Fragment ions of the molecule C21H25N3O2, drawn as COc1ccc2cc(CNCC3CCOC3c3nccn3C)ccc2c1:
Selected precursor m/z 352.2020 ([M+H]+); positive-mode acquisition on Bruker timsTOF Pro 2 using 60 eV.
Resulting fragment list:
(171.081,100)(C12H11O+) (128.063,97)(C10H8+) (156.058,22) (141.070,6)(C11H9+) (127.055,4)(C10H7+) (115.055,3)(C9H7+)
